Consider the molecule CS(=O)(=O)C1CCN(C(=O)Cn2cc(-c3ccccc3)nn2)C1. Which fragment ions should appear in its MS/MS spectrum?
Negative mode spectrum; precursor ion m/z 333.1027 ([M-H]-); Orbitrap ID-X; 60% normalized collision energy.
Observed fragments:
63.962: 100 = O2S-
78.985: 84 = CH3O2S-
101.040: 3
157.053: 5
